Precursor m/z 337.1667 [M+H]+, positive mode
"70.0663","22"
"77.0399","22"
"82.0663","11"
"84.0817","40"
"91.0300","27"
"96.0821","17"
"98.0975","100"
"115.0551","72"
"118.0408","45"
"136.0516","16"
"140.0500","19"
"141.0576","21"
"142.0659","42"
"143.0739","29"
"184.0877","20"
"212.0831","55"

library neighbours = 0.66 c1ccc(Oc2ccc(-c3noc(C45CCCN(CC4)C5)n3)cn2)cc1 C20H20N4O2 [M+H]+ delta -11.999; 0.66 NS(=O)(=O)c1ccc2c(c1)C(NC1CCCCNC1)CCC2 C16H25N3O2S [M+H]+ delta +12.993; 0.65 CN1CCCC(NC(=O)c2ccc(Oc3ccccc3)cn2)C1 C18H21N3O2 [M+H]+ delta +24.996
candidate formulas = C19H20N4O2 (+2.4 ppm), C15H26ClFN2O3 (-6.5 ppm), C12H25N4O5P (+9.4 ppm), C24H20N2 (-9.6 ppm); 43 CHNOPSFCl formulas within 10 ppm
formula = C19H20N4O2
fragments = 212.0831 C12H10N3O+; 118.0408 C6H4N3+; 98.0975 C6H12N+
smiles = CN1CCCC(c2nc(-c3ccc(Oc4ccccc4)nc3)no2)C1
name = 5-[5-(1-methylpiperidin-3-yl)-1,2,4-oxadiazol-3-yl]-2-phenoxypyridine
instrument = Bruker timsTOF Pro 2
collision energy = 60 eV
ccs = 199.0
